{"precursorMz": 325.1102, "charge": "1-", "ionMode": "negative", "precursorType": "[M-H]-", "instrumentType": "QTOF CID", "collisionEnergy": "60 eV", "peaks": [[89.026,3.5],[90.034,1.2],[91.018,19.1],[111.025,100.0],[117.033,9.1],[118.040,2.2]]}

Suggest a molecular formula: C17H15FN4O2. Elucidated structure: O(c1cccc(F)c1)C1CCN(C(=O)c2cccc3nn[nH]c23)C1. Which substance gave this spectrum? 7-[3-(3-fluorophenoxy)pyrrolidine-1-carbonyl]-1H-1,2,3-benzotriazole.
